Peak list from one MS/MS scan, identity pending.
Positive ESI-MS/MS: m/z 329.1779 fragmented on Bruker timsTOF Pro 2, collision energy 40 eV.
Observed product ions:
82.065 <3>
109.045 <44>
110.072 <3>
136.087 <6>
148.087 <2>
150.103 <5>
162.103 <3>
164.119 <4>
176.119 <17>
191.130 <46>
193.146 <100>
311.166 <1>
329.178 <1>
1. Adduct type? [M+H]+
2. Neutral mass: 328.1699
3. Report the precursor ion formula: C18H22FN4O+
4. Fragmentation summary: 136.087 C7H10N3+; 110.072 C5H8N3+; 109.045 C7H6F+; 82.065 C5H8N+
5. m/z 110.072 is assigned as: C5H8N3+
6. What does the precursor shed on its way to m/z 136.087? C11H12FNO
7. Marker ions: 109.045 = fluorobenzyl
8. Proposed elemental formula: C18H21FN4O
9. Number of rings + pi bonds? 10
10. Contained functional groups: amide; benzene ring; piperidine; aryl fluoride
11. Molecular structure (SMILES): O=C(Cc1ccccc1F)N1CCC(c2n[nH]c(C3CC3)n2)CC1
12. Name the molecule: 1-[4-(5-cyclopropyl-1H-1,2,4-triazol-3-yl)piperidin-1-yl]-2-(2-fluorophenyl)ethan-1-one
